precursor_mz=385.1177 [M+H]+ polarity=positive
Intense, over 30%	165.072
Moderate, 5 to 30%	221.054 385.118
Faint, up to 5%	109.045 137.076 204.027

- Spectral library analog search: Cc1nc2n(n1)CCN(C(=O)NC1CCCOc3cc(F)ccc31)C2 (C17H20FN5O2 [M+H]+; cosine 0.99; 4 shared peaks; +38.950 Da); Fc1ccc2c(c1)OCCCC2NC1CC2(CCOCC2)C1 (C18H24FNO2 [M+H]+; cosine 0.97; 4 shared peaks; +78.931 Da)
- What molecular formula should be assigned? C18H16F4N2O3
- Predicted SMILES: O=C(NC1CCCOc2ccc(F)cc21)c1ccc(OCC(F)(F)F)nc1
- Which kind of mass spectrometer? Bruker timsTOF Pro 2
- Which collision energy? 20 eV
- Collision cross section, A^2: 190.8
